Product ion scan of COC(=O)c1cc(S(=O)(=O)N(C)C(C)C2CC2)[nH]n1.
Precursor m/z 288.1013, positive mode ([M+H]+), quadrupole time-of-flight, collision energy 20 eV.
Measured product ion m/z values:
69.0704, 3
188.0132, 100
206.0237, 3
220.0401, 19
256.0755, 15
288.1010, 4
